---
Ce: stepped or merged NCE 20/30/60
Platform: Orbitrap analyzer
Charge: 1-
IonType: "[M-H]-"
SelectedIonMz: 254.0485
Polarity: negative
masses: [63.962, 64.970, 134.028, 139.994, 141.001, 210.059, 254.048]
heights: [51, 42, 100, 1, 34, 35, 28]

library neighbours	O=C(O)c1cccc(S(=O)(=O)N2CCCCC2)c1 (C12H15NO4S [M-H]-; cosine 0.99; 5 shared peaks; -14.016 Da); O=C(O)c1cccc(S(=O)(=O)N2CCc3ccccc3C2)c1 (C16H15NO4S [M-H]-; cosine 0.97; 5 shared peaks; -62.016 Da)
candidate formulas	C12H6FN5O (+0.5 ppm), C8H11F2NO6 (+1.3 ppm), C9H15F2NOS2 (-2.1 ppm), C11H13NO4S (-3.0 ppm), C9H7F2N5O2 (-3.9 ppm); 8 CHNOPSFCl formulas within 5 ppm
formula	C11H13NO4S
fragments	210.059 C10H12NO2S-, 141.001 C6H5O2S-, 134.028 C4H8NO2S-, 64.970 HO2S-, 63.962 O2S-
groups	carboxylic acid, sulfonamide, benzene ring, pyrrolidine
smiles	c1ccc(C(=O)O)cc1S(=O)(=O)N1CCCC1
